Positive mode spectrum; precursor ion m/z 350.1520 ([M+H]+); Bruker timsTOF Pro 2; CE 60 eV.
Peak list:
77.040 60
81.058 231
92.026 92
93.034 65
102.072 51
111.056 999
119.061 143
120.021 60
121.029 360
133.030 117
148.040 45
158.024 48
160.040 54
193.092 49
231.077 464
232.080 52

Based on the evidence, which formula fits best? C17H20FN3O4
Interpreted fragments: 231.077 C12H11N2O3+; 193.092 C11H12FNO+; 148.040 C8H6NO2+; 102.072 C5H9FN+; 81.058 C5H7N+
Structure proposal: CCc1nc(COc2ccc(C(=O)N3CC(F)CC3CO)cc2)no1
Record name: [(2S,4S)-1-{4-[(5-ethyl-1,2,4-oxadiazol-3-yl)methoxy]benzoyl}-4-fluoropyrrolidin-2-yl]methanol
